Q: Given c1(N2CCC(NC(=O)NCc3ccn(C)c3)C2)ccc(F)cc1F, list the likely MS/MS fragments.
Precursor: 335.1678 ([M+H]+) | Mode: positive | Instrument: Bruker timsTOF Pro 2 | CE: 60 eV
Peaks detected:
m/z:67.054 y:3 | m/z:77.038 y:2 | m/z:78.034 y:5 | m/z:84.081 y:3 | m/z:93.058 y:7 | m/z:94.066 y:100 | m/z:113.020 y:3 | m/z:119.086 y:6 | m/z:120.025 y:3 | m/z:127.036 y:3 | m/z:140.031 y:26 | m/z:142.046 y:2 | m/z:180.063 y:3 | m/z:182.078 y:10
